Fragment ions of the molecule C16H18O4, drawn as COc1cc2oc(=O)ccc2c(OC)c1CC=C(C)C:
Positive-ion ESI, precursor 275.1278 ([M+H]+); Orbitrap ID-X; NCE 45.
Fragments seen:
intense (above 30% of base peak) at m/z 205.0492 [C11H9O4+], 217.0494 [C12H9O4+], 275.1278 [C16H19O4+].
moderate (5-30%) at m/z 69.0695 [C5H9+], 161.0591 [C10H9O2+], 189.0544 [C11H9O3+], 191.0336 [C10H7O4+], 229.0857 [C14H13O3+], 243.1013 [C15H15O3+], 245.0806 [C14H13O4+].
faint (below 5%) at m/z 41.0384 [C3H5+], 147.0435 [C9H7O2+], 165.0542 [C9H9O3+], 175.0385 [C10H7O3+], 176.0467 [C10H8O3+], 192.0414 [C10H8O4+], 203.0337 [C11H7O4+], 217.0872, 231.0650, 259.0961 [C15H15O4+].
